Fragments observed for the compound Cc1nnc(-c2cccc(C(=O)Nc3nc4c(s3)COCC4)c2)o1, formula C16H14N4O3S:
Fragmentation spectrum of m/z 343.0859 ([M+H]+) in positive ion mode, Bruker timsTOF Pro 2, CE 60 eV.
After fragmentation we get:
| m/z | rel. int. |
|---|---|
| 77.0396 | 8 |
| 90.0345 | 100 |
| 102.0469 | 11 |
| 103.0545 | 10 |
| 118.0294 | 43 |
| 130.0418 | 6 |
| 159.0561 | 25 |
| 187.0511 | 11 |
Ion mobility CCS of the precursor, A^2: 187.0
